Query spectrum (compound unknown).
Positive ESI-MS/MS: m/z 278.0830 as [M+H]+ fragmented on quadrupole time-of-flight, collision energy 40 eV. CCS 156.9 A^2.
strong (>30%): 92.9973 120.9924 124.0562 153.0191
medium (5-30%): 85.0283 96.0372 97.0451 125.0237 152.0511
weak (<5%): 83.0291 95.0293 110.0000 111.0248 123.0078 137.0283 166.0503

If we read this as [M+H]+, the neutral should be 278.0830 - 1.0073 = 277.0757 Da.
Accurate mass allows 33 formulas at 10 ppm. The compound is C14H12FNO4 (+2.5 ppm, 9 rings plus double bonds).
Working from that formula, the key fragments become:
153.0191 C7H5O4+, loss of C7H8FN
152.0511 C8H7FNO+, loss of C6H6O3
125.0237 C6H5O3+, loss of C8H8FNO
124.0562 C7H7FN+, loss of C7H6O4
120.9924 C6HO3+, loss of C8H12FNO
97.0451 C6H6F+, loss of C8H7NO4
96.0372 C6H5F+, loss of C8H8NO4
92.9973 C5HO2+, loss of C9H12FNO2
85.0283 C4H5O2+, loss of C10H8FNO2
Verdict: COC(=O)c1coc(C(=O)N(C)c2ccc(F)cc2)c1 (formula C14H12FNO4).
